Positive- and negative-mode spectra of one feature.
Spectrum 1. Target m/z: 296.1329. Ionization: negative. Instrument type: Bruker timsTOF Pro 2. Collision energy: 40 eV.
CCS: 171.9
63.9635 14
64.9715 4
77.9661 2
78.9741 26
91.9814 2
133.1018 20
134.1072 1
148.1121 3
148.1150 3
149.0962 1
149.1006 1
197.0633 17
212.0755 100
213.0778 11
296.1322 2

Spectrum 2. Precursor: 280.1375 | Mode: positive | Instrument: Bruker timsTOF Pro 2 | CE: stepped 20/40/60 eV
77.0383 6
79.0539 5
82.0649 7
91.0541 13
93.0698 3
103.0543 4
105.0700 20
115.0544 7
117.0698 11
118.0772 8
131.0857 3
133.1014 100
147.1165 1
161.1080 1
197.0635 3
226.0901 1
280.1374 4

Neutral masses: 297.1402 from 296.1329 as [M-H]-, 297.1408 from 280.1375 as [M+H-H2O]+.
formula: C15H23NO3S
fragments: from the [M-H]- precursor, 212.0755 C10H14NO2S-; 197.0633 C10H13O2S-; 133.1018 C10H13-; 78.9741 HNO2S-; 63.9635 O2S-
smiles: C1CC1C(O)CNS(=O)(=O)c1c(C)c(C)cc(C)c1C
